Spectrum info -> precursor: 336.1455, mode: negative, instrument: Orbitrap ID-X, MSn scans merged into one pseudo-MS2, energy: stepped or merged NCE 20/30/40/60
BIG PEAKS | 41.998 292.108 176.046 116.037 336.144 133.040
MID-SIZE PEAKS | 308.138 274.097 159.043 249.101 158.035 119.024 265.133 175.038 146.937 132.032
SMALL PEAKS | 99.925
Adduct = [M-H]-
Formula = C18H19N5O2
Smiles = CC(C)(C)c1ccc(Oc2nnnn2-c2ccc(C(N)=O)cc2)cc1
